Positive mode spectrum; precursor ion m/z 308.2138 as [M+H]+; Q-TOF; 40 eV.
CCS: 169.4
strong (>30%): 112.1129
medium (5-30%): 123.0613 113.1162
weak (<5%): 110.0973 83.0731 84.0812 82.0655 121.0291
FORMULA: C17H26FN3O
SMILES: Cc1ccc(CNC(=O)N(C)CC2CCN(C)CC2)cc1F
